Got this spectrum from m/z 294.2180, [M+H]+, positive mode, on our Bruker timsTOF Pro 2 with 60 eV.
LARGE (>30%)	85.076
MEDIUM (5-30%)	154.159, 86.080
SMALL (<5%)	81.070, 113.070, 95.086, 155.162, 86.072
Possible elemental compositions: C16H27N3O2 (+1.4 ppm), C11H28ClN7 (+4.3 ppm), C14H32NO3P (-4.3 ppm), C15H32ClNO2 (-4.9 ppm), C9H24FN9O (+6.6 ppm); 8 CHNOPSFCl formulas within 10 ppm
Neutral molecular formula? C16H27N3O2
Which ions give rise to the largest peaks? 154.159 C10H20N+; 85.076 C4H9N2+
Calc. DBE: 5
Which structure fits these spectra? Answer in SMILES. O=C(CN1CCNCC1=O)N1CCC(C2CCCC2)CC1
